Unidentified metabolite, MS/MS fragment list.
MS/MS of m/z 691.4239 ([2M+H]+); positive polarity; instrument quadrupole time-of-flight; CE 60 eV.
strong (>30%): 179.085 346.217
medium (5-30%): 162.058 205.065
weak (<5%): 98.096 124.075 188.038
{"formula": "C16H31N3O3S", "groups": "sulfonamide, urea, piperidine", "smiles": "NS(=O)(=O)CC1CCN(C(=O)NCC2CCC(C)(C)CC2)CC1"}
